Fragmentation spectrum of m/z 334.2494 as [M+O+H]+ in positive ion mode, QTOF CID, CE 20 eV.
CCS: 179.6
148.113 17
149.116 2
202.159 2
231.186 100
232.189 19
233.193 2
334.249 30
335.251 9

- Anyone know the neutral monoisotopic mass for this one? 317.2467
- Formula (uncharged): C19H31N3O
- SMILES: Cc1nc(C(C)C)ccc1CNC1CCCC1N1CCC(O)C1
